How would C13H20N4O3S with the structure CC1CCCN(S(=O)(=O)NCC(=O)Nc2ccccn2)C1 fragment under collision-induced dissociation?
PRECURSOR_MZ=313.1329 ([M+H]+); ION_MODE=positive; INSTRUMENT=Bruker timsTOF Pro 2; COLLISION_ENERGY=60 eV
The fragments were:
high (> 30 %): 78.034, 93.045, 121.040, 157.007
mid (5–30 %): 95.061, 100.113, 105.045, 107.061
low (≤ 5 %): 66.034
CCS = 173.1
